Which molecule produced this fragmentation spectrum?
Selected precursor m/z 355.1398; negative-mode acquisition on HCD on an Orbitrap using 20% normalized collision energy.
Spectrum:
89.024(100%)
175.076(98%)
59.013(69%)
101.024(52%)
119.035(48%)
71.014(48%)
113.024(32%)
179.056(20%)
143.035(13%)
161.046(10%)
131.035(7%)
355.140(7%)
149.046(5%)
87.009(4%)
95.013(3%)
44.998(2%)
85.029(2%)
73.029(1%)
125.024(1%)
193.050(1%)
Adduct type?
[M-H]-
Which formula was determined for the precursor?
C17H23O8-
Q: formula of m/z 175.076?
C11H11O2-
What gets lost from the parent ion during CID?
C6H12O6 (a hexose) to 175.076
Neutral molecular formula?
C17H24O8
Determine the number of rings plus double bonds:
6
Into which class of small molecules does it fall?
Fatty acyl glycosides
Structure, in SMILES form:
O=C(O)CC(CCc1ccccc1)OC1OC(CO)C(O)C(O)C1O
Which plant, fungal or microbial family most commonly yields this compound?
Lamiaceae
